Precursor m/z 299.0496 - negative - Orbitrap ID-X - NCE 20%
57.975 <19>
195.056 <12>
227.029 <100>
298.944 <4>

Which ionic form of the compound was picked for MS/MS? [M-H]-
Neutral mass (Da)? 300.0569
Composition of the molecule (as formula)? C15H12N2O3S
Note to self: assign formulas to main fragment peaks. 227.029 C12H7N2OS-, 195.056 C12H7N2O-
Assigned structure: O=C(O)CCSc1nnc(-c2ccc3ccccc3c2)o1
Assigned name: 3-((5-(Naphthalen-2-yl)-1,3,4-oxadiazol-2-yl)thio)propanoic acid
